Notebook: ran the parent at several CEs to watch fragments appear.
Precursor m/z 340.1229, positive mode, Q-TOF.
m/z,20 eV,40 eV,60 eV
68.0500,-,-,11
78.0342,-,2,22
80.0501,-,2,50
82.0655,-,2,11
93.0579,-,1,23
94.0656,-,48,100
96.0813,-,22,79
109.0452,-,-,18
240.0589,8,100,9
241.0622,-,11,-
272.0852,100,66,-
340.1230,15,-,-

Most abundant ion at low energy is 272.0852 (C13H16ClFNO2+); at high energy it is 94.0656 (C6H8N+).
Precursor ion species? [M+H]+
Elemental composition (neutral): C16H19ClFN3O2
What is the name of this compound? 2-[(4R)-1-[2-(2-chloro-4-fluorophenoxy)ethyl]-4-methoxypyrrolidin-2-yl]-1H-imidazole
Canonical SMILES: COC1CC(c2ncc[nH]2)N(CCOc2ccc(F)cc2Cl)C1
